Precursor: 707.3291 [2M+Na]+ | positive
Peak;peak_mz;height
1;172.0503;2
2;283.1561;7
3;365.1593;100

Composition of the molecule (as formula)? C18H22N4O3
Label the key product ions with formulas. 365.1593 C18H22N4NaO3+, 283.1561 C16H19N4O+
Output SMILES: COC(=O)C1(NC(=O)c2cnn(-c3ccccc3)n2)CCC(C)CC1
MS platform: Bruker timsTOF Pro 2
Collision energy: 60 eV
Collision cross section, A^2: 284.3
